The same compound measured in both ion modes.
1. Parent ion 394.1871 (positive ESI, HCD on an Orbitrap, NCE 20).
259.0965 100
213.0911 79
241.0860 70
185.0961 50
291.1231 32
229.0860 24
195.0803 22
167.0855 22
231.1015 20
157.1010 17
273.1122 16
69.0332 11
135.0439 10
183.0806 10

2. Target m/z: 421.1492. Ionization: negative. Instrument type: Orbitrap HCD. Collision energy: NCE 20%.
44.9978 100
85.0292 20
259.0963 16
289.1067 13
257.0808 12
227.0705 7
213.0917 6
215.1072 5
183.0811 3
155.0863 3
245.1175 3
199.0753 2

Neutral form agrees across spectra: 376.1533 from 394.1871 as [M+NH4]+; 376.1510 from 421.1492 as [M+HCOO]-.
{"formula": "C20H24O7", "fragments": "from the [M+HCOO]- precursor, 289.1067 C16H17O5-; 259.0963 C15H15O4-; 257.0808 C15H13O4-; 85.0292 C4H5O2-; 44.9978 CHO2-", "smiles": "C=C(C)C(=O)OC1C(C=O)=CCCC(CO)=CC2OC(=O)C(=C)C2C1OC"}
